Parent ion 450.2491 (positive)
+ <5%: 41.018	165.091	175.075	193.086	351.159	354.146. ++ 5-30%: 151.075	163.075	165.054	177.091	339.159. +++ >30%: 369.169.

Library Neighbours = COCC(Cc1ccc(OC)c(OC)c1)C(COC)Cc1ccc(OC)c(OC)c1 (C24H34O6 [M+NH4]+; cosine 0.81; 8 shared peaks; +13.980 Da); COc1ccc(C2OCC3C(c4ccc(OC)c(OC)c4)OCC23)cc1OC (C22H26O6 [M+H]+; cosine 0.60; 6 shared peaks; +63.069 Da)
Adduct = [M+NH4]+
Candidate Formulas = C17H32N6O5S (-0.5 ppm), C19H35F3O5S (-1.1 ppm), C20H37ClN4S2 (+1.1 ppm), C24H32O7 (+1.1 ppm), C21H33FO8 (-1.6 ppm); 66 CHNOPSFCl formulas within 5 ppm
Formula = C24H32O7
Class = Lignans, neolignans and related compounds > Dibenzylbutane lignans
Np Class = Shikimates and Phenylpropanoids / Lignans / Dibenzylbutane lignans
Smiles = COCC(Cc1ccc(OC)c(OC)c1)C(COC)Cc1cc(OC)c2c(c1)OCO2
Name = Niranthin
Main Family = Phyllanthaceae
Instrument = Orbitrap ID-X
Collision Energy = 20% (normalized)
